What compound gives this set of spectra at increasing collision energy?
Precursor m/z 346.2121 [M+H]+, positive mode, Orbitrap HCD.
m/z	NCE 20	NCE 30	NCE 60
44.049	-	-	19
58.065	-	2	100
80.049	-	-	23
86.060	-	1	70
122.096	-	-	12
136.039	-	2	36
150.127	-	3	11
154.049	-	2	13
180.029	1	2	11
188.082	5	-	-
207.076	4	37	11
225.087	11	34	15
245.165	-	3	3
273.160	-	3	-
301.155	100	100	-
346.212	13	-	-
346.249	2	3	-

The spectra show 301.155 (C17H21N2O3+) as the strongest signal at low energy, with 58.065 (C3H8N+) taking its place at high energy.
Fragments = 301.155 C17H21N2O3+; 207.076 C10H11N2O3+; 150.127 C10H16N+; 136.039 C7H6NO2+; 122.096 C8H12N+; 86.060 C4H8NO+; 80.049 C5H6N+; 58.065 C3H8N+
Formula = C19H27N3O3
Smiles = CN(C)C(=O)Cn1cccc(C(=O)N2CCCC(C3CCC3)C2)c1=O
